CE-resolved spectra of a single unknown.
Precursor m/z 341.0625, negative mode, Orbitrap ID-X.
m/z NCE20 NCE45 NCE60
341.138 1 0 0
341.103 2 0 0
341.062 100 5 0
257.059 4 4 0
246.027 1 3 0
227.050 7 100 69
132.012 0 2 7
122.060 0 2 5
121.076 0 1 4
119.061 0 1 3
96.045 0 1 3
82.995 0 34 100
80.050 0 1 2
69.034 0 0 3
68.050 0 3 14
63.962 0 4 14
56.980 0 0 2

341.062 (C14H17N2O4S2-) dominates at low energy and 82.995 (C4H3S-) at high energy.
{"adduct": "[M-H]-", "fragments": "227.050 C9H11N2O3S-, 82.995 C4H3S-, 68.050 C4H6N-, 63.962 O2S-", "formula": "C14H18N2O4S2", "smiles": "c1(C2(NS(=O)(=O)c3c(C)noc3C)CCOCC2)cccs1"}
